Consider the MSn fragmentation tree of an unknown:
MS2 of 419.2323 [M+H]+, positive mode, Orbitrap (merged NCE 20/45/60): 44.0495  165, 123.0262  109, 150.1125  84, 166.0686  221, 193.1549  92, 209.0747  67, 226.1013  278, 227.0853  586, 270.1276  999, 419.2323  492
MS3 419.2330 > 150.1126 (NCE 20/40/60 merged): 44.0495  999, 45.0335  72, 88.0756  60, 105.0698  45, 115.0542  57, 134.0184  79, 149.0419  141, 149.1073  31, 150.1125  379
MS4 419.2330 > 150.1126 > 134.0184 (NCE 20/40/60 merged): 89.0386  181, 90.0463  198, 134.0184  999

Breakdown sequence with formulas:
C18H35N4O5S+ -(C12H19N3O2S)-> C6H16NO3+
- Which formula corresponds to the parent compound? C18H34N4O5S
- Which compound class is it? Organoheterocyclic compounds / Biotin and derivatives
- What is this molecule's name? Biotin-PEG3-Amine
- In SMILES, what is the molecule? NCCOCCOCCOCCNC(=O)CCCCC1SCC2NC(=O)NC21
